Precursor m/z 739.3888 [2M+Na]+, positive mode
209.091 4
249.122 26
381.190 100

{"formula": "C19H26N4O3", "precursor_ion": "C38H52N8NaO6+", "fragments": "381.190 C19H26N4NaO3+, 249.122 C11H18N2NaO3+, 209.091 C10H13N2O3+", "name": "1-(2-methoxyethyl)-N-[2-(1-methyl-1H-1,3-benzodiazol-2-yl)propan-2-yl]-5-oxopyrrolidine-3-carboxamide", "smiles": "COCCN1CC(C(=O)NC(C)(C)c2nc3ccccc3n2C)CC1=O", "instrument": "Bruker timsTOF Pro 2", "collision_energy": "60 eV", "ccs": "264.6"}
